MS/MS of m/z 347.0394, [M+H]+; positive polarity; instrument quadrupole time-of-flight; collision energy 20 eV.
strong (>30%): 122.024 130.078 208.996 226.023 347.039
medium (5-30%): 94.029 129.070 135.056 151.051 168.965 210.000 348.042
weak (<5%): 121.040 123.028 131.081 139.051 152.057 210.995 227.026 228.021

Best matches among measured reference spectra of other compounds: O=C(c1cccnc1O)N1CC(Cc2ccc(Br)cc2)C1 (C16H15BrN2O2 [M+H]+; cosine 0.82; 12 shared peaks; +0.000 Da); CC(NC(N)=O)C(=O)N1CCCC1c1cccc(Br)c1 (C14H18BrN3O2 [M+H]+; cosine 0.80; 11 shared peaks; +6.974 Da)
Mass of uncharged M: 346.0317
Molecular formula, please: C16H15BrN2O2
Best-matching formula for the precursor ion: C16H16BrN2O2+
What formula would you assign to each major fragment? 226.023 C10H13BrN+, 208.996 C10H10Br+, 122.024 C6H4NO2+
Tentative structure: O=C(c1ncccc1O)N1CC(Cc2ccc(Br)cc2)C1
